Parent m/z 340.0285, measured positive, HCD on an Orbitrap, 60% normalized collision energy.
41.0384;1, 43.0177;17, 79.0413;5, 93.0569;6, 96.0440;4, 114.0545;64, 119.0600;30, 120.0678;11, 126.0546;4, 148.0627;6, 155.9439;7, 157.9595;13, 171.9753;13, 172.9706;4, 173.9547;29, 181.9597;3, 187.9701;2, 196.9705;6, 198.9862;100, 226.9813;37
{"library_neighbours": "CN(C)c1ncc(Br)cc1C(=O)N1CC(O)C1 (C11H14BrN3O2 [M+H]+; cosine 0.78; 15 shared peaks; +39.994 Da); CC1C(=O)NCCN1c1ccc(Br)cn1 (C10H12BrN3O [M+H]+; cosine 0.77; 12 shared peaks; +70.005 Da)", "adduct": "[M+H]+", "neutral_mass": "339.0219", "formula": "C13H14BrN3O3", "smiles": "Cc1cc(COCC(=O)N(C)c2ccc(Br)cn2)no1"}
